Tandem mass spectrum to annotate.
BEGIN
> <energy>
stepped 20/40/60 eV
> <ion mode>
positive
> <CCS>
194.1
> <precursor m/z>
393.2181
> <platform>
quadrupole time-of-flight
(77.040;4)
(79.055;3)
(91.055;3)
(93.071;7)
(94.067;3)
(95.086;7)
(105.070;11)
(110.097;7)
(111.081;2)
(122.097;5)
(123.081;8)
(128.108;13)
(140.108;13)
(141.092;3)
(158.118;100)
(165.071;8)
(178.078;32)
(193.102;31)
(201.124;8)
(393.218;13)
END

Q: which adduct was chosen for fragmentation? [M+H]+. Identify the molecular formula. C24H28N2O3. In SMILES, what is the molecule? O=C(NCC12CC(CO)(CCO1)C2)NC1CCc2ccc(-c3ccccc3)cc21.
